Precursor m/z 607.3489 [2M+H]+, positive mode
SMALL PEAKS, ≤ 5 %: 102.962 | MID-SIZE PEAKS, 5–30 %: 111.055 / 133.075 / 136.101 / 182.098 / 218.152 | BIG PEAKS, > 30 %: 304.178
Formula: C15H21N5O2
Smiles: Cc1cc(NC(=O)CN(C)CC2CCc3nccn3C2)no1
Name: 2-[({5H,6H,7H,8H-imidazo[1,2-a]pyridin-6-yl}methyl)(methyl)amino]-N-(5-methyl-1,2-oxazol-3-yl)acetamide
Instrument: Bruker timsTOF Pro 2
Collision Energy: 60 eV
Ccs: 232.6
